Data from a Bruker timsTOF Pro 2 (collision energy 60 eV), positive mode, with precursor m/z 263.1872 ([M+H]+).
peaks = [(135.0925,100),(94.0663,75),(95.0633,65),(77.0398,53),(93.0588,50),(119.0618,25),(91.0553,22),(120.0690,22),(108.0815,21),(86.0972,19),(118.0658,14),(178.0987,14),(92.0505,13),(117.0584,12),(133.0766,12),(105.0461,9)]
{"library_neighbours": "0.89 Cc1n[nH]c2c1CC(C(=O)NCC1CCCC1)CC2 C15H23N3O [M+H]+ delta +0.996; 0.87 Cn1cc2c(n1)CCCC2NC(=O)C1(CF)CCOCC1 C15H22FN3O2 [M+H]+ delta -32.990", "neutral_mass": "262.1794", "formula": "C14H22N4O", "fragments": "135.0925 C8H11N2+, 120.0690 C7H8N2+, 119.0618 C7H7N2+, 118.0658 C8H8N+, 108.0815 C7H10N+, 94.0663 C6H8N+, 93.0588 C6H7N+, 86.0972 C5H12N+", "smiles": "C1(NC(=O)N2CCCCC2)CCc2[nH]nc(C)c2C1"}
